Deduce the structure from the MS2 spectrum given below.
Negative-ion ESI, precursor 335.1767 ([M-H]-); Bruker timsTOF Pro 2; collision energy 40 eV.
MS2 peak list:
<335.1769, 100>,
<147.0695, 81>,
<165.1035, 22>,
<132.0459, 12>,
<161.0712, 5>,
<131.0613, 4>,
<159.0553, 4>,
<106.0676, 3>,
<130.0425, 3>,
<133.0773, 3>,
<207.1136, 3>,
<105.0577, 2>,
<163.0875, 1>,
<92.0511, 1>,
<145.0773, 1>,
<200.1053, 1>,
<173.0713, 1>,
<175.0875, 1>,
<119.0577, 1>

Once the [M-H]- adduct is accounted for, M = 335.1767 + 1.0073 = 336.1840 Da.
How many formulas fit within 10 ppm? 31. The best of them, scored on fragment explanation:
C21H24N2O2 +0.6 ppm, 96%
C18H25FN2O3 -2.8 ppm, 99%
C16H25ClN6 +3.1 ppm, 97%
C14H21FN8O +5.2 ppm, 99%
C18H28N2O2S -9.4 ppm, 96%
Tie-break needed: C21H24N2O2 = C18H25FN2O3 on fragment coverage. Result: C21H24N2O2 (+0.6 ppm, RDBE 11).
Observed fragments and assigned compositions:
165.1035 C9H13N2O-, loss of C12H10O
161.0712 C9H9N2O-, loss of C12H14O
159.0553 C9H7N2O-, loss of C12H16O
147.0695 C9H9NO-, loss of C12H14NO
132.0459 C8H6NO-, loss of C13H17NO
131.0613 C8H7N2-, loss of C13H16O2
106.0676 C7H8N-, loss of C14H15NO2
The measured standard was N-[3-({2,3-dihydrospiro[indene-1,2'-morpholin]-4'-yl}methyl)phenyl]acetamide (C21H24N2O2), SMILES CC(=O)Nc1cccc(CN2CCOC3(CCc4ccccc43)C2)c1.
